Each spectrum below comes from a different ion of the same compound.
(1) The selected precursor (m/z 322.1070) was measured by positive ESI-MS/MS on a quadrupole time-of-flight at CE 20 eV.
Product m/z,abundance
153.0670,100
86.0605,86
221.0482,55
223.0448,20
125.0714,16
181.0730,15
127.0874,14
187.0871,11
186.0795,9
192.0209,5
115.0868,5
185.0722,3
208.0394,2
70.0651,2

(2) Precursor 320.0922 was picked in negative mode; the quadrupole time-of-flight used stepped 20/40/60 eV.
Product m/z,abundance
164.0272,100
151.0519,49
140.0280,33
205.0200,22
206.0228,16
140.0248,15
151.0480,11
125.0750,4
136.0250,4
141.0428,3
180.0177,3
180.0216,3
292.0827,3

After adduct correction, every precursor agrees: 321.0997 from 322.1070 as [M+H]+, 321.0995 from 320.0922 as [M-H]-.
- Best-fit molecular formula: C14H16ClN5O2
- What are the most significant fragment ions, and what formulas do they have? from the [M-H]- precursor, 151.0480 C5H5N5O-; 140.0280 C7H7ClN-
- Tentative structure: Cc1ccc(NC(=O)c2cn(CC(=O)N(C)C)nn2)cc1Cl
